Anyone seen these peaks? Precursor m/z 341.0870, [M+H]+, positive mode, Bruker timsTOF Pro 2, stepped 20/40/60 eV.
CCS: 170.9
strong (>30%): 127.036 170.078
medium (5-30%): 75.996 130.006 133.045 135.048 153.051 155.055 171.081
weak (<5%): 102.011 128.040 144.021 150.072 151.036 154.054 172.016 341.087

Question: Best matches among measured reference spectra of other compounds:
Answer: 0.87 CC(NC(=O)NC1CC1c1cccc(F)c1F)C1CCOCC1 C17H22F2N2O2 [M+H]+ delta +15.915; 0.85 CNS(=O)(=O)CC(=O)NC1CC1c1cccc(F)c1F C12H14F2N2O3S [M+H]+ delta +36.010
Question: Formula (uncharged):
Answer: C16H15ClF2N2O2
Question: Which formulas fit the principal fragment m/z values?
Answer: 170.078 C9H10F2N+, 153.051 C9H7F2+, 135.048 C8H6FN+, 130.006 C5H5ClNO+, 127.036 C7H5F2+
Question: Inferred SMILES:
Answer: Cc1noc(Cl)c1CCC(=O)NC1CC1c1c(F)cccc1F
Question: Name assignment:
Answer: 3-(5-chloro-3-methyl-1,2-oxazol-4-yl)-N-[(1R,2S)-2-(2,6-difluorophenyl)cyclopropyl]propanamide
